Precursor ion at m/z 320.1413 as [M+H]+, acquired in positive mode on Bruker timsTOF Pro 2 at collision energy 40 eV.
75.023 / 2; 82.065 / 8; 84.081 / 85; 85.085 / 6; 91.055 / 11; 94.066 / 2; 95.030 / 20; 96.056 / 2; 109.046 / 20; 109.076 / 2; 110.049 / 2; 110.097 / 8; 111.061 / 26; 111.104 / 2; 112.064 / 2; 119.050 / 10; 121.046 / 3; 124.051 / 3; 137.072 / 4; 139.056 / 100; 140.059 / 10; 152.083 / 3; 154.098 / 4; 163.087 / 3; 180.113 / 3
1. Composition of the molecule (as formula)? C16H18FN3O3
2. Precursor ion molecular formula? C16H19FN3O3+
3. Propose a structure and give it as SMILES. CC(Oc1cccc(F)c1)C(=O)N1CCCCC1c1ncon1
